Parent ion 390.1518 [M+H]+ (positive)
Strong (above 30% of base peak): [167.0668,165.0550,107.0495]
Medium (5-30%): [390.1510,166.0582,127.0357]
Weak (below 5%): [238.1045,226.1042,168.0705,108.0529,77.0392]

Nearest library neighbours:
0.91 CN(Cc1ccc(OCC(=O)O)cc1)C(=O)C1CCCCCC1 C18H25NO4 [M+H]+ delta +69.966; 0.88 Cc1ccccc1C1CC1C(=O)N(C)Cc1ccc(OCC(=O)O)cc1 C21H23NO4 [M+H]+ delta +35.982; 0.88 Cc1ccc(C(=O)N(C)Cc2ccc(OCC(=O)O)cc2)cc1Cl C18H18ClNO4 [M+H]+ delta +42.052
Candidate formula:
C21H21F2NO4
Product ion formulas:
238.1045 C13H14F2NO+, 226.1042 C12H14F2NO+, 167.0668 C10H9F2+, 165.0550 C9H9O3+, 127.0357 C7H5F2+, 107.0495 C7H7O+
Notable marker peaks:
107.0495 = hydroxybenzyl
Resolved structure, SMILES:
CN(Cc1ccc(OCC(=O)O)cc1)C(=O)C1(c2c(F)cccc2F)CCC1
Which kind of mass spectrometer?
Bruker timsTOF Pro 2
CE:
20/40/60 eV combined
CCS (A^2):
264.6
